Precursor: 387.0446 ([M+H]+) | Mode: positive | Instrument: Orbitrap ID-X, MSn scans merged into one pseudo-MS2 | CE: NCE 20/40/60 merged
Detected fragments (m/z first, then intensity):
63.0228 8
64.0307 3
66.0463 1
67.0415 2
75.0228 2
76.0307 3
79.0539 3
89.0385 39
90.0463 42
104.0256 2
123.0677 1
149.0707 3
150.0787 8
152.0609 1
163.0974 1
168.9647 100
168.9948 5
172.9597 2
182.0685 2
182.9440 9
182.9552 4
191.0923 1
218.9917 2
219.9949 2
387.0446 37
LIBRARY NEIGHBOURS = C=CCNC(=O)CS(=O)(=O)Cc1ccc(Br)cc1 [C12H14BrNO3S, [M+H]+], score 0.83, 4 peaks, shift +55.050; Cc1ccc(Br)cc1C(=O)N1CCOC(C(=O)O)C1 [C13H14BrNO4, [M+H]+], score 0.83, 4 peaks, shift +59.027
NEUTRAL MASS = 386.0378
FORMULA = C17H15BrN4O2
FRAGMENTS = 182.9440 C7H4BrO+, 168.9647 C7H6Br+, 90.0463 C7H6+, 89.0385 C7H5+, 76.0307 C6H4+
SMILES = C1CCCc2c1n(CC(=O)c1ccc(Br)cc1)c1ncnn1c2=O
